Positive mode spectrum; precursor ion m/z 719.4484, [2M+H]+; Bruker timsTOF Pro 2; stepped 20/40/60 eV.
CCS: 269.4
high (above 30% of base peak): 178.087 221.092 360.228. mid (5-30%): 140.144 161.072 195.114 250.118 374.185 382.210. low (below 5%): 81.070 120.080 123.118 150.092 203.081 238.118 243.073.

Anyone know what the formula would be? C20H29N3O3
Compound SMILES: c1(CNC(=O)N2CC3CCCCCCC32)cccc(NC(=O)COC)c1
